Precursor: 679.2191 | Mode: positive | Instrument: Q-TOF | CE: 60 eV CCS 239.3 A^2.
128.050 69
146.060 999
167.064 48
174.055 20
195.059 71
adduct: [2M+H]+
formula: C18H17N3O2S
fragments: 195.059 C9H11N2OS+, 146.060 C9H8NO+, 128.050 C9H6N+
smiles: CCc1c(C)sc(NC(=O)C2CC(=O)Nc3ccccc32)c1C#N
